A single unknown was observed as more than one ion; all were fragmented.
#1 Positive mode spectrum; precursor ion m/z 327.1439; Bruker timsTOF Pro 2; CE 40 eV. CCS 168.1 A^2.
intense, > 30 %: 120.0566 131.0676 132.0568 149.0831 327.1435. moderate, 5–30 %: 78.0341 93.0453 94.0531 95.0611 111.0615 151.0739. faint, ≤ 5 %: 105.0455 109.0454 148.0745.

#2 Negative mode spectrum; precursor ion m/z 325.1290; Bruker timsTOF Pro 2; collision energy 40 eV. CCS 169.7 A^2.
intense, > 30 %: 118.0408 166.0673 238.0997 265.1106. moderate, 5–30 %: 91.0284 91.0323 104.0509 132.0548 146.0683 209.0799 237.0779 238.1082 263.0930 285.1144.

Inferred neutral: 326.1366 from 327.1439 as [M+H]+; 326.1363 from 325.1290 as [M-H]-
Formula: C15H17F3N4O
Fragments: from the [M-H]- precursor, 265.1106 C15H13N4O-; 238.0997 C14H12N3O-; 166.0673 C9H9FNO-; 132.0548 C7H6N3-; 118.0408 C6H4N3-
Smiles: O=C(NCc1nnc2ccccn12)C1CCCCC1C(F)(F)F
Name: N-({[1,2,4]triazolo[4,3-a]pyridin-3-yl}methyl)-2-(trifluoromethyl)cyclohexane-1-carboxamide
